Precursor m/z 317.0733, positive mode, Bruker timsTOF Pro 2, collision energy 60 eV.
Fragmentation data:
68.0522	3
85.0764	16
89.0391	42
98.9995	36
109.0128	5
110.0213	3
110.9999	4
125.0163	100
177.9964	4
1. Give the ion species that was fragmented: [M+H]+
2. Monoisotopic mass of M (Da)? 316.0648
3. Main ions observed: 177.9964 C8H4NO2S+, 125.0163 C5H5N2S+, 110.9999 C6H4Cl+, 89.0391 C7H5+, 85.0764 C4H9N2+
4. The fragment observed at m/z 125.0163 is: C5H5N2S+
5. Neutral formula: C13H17ClN2O3S
6. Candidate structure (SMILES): Cc1cccc(Cl)c1S(=O)(=O)N1CCCNC(=O)C1C
7. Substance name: 4-(2-chloro-6-methylbenzenesulfonyl)-3-methyl-1,4-diazepan-2-one
